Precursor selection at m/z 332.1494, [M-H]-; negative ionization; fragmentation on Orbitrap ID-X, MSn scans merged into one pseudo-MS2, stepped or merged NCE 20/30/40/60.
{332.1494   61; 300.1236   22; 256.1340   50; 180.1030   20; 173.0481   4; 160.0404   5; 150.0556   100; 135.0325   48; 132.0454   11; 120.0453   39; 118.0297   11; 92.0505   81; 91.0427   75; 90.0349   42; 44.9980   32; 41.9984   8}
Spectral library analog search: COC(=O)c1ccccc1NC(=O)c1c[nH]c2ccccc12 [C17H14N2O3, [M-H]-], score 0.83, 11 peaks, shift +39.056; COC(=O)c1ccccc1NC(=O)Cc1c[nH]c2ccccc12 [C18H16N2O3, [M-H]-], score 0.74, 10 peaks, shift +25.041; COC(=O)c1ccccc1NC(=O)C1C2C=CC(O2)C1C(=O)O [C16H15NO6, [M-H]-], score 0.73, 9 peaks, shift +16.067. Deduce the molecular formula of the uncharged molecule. C18H23NO5. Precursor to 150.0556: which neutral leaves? C10H14O3. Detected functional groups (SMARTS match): carboxylic acid; ester; amide; methoxy; benzene ring. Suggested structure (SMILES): COC(=O)c1ccccc1NC(=O)C1CCC(C)(C(=O)O)C1(C)C.
